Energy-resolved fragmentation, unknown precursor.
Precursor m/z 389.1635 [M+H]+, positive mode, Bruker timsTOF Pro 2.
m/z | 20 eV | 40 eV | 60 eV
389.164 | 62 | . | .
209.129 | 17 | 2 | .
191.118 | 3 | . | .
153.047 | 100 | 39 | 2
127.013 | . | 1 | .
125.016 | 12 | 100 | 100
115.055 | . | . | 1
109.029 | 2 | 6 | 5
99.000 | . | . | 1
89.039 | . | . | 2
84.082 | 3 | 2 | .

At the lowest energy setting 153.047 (C9H10Cl+) is the base peak; at the highest, 125.016 (C7H6Cl+) is.
Proposed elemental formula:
C21H25ClN2O3
What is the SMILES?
Cc1occc1C(=O)NC1CCN(C(=O)C(C)(C)c2ccccc2Cl)CC1
Compound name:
N-{1-[2-(2-chlorophenyl)-2-methylpropanoyl]piperidin-4-yl}-2-methylfuran-3-carboxamide
